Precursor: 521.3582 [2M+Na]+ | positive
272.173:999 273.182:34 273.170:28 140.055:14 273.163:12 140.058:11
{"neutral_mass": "249.1841", "formula": "C14H23N3O", "instrument": "Bruker timsTOF Pro 2", "collision_energy": "60 eV", "ccs": "236.3"}
